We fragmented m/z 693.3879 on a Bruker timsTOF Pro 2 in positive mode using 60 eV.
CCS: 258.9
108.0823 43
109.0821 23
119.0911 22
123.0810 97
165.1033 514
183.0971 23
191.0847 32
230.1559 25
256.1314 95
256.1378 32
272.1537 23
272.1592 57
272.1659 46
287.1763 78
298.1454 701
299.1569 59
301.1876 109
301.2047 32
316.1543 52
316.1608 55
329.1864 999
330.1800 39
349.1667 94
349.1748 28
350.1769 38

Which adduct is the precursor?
[2M+H]+
Formula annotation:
C19H26N2O4
Functional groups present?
carboxylic acid; amide; benzene ring
Canonical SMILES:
CNC(=O)c1ccc(C)c(NC(=O)CC2(CC(=O)O)CCCCC2)c1
